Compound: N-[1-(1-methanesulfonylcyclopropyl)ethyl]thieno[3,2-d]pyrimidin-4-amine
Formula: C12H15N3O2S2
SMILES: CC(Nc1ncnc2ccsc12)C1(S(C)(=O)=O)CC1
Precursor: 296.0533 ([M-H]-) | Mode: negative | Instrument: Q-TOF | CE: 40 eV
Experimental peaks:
| m/z | rel. int. |
|---|---|
| 78.987 | 100 |
| 176.028 | 38 |
| 149.019 | 25 |
| 63.963 | 18 |
| 119.016 | 12 |
| 119.026 | 4 |
CCS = 163.8
